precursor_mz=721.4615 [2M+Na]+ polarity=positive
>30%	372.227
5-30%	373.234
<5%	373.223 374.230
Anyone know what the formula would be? C19H31N3O3
Elemental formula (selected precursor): C38H62N6NaO6+
Instrument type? Bruker timsTOF Pro 2
CE: 40 eV
CCS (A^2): 279.9
